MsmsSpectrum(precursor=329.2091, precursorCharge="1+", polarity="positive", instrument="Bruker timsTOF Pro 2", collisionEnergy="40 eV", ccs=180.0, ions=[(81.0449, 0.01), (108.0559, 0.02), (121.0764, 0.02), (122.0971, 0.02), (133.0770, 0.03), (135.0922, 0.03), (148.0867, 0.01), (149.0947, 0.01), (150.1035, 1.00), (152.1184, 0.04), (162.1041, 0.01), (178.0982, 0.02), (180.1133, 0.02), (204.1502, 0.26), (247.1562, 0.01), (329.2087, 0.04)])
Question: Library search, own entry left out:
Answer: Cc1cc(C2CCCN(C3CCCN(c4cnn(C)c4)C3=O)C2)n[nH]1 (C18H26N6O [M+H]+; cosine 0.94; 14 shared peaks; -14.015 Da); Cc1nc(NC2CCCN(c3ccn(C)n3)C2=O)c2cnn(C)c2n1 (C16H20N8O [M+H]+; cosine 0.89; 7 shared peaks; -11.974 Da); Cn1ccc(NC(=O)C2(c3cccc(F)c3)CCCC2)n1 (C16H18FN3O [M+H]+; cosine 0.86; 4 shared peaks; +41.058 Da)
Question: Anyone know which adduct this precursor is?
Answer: [M+H]+
Question: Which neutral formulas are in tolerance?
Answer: C9H26ClFN10 (+1.1 ppm), C17H24N6O (+2.0 ppm), C14H30F2N2O2S (+6.8 ppm), C14H28N6OS (-8.2 ppm); 25 CHNOPSFCl formulas within 10 ppm
Question: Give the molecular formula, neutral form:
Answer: C17H24N6O
Question: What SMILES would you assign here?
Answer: Cn1cc(N2CCCC(N3CCCC(c4ccn[nH]4)C3)C2=O)cn1
